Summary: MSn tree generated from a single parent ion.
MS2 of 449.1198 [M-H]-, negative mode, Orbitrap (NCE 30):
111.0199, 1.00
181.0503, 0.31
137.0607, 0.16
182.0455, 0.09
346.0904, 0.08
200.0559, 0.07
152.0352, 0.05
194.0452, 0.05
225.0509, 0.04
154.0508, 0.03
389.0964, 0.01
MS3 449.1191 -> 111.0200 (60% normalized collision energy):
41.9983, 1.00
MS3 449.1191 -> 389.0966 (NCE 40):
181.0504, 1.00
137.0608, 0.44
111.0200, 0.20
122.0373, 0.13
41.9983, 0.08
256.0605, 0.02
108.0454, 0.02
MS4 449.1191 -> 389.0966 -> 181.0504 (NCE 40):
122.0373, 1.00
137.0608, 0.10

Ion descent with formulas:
C20H21N2O10- -(C16H18O8)-> C4H3N2O2-
C20H21N2O10- -(C2H4O2)-> C18H17N2O8- -(C9H8N2O4)-> C9H9O4-
What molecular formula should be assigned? C20H22N2O10. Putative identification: kipukasin B. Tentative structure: COc1cc(O)cc(C)c1C(=O)OC1C(CO)OC(n2ccc(=O)[nH]c2=O)C1OC(C)=O. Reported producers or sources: Aspergillus versicolor.
